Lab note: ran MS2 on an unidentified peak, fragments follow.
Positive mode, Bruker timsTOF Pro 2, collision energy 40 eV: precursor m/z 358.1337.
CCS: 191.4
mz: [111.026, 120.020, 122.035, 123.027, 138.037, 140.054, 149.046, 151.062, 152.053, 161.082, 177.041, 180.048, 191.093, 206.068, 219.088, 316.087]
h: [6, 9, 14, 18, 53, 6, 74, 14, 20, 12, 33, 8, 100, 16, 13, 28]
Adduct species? [M+H]+. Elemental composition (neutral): C17H19N5O2S. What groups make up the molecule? amide, thiophene, pyrazole, pyrimidine. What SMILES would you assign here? c12ncn(CC(=O)N3CCc4sccc4C3)c(=O)c1cnn2C(C)C.
